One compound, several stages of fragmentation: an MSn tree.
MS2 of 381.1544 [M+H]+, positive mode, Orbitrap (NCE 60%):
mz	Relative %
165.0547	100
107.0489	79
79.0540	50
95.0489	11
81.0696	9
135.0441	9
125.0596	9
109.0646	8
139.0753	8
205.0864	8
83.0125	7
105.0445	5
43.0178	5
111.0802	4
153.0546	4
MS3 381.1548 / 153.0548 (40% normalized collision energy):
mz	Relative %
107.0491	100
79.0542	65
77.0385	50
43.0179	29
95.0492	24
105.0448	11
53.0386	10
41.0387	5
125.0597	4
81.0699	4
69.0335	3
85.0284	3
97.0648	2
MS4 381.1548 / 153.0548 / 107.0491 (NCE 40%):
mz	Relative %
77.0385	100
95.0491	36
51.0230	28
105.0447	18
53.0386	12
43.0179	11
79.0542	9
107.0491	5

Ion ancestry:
C19H25O8+, minus C11H16O5 gives C8H9O3+, minus CH2O2 gives C7H7O+
formula: C19H24O8
class: Benzenoids > Benzene and substituted derivatives > Benzoic acids and derivatives
smiles: COC(=O)c1c(C)cc(O)c(C)c1OC1C(=O)C(C)=C(O)C(O)C1(C)OC
name: methyl 2-(4,5-dihydroxy-6-methoxy-3,6-dimethyl-2-oxocyclohex-3-en-1-yl)oxy-4-hydroxy-3,6-dimethylbenzoate
reported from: Penicillium roseopurpureum
